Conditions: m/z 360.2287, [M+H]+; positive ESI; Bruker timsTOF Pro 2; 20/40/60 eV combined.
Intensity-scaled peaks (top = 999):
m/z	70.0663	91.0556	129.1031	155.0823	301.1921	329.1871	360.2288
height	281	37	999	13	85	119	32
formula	C20H29N3O3
smiles	CNC(=O)C1CCCN1C(=O)NC1CC(OCc2ccccc2)C1(C)C
name	N1-[3-(benzyloxy)-2,2-dimethylcyclobutyl]-N2-methylpyrrolidine-1,2-dicarboxamide
